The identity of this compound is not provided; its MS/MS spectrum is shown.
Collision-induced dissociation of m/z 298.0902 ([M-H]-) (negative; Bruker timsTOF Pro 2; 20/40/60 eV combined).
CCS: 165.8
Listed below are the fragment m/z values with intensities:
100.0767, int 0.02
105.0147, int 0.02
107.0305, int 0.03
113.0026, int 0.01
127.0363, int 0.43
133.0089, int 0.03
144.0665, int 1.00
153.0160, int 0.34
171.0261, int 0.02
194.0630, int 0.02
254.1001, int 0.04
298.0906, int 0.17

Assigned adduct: [M-H]-. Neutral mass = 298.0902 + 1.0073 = 299.0975 Da.
Accurate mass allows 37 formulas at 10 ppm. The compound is C14H15F2NO4 (+1.9 ppm, 7 rings plus double bonds).
So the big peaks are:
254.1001 C13H14F2NO2-, loss of carbon dioxide (CO2)
153.0160 C8H3F2O-, loss of C6H11NO3
144.0665 C6H10NO3-, loss of C8H4F2O
127.0363 C7H5F2-, loss of C7H9NO4
Structural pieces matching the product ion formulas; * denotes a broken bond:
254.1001 *CC1CN(C(=O)Cc2cccc(F)c2F)CCO1
153.0160 *C(=O)Cc1cccc(F)c1F
144.0665 *N1CCOC(CC(=O)O)C1
127.0363 *Cc1cccc(F)c1F
It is 2-{4-[2-(2,3-difluorophenyl)acetyl]morpholin-2-yl}acetic acid, C14H15F2NO4; SMILES string O=C(O)CC1CN(C(=O)Cc2cccc(F)c2F)CCO1.
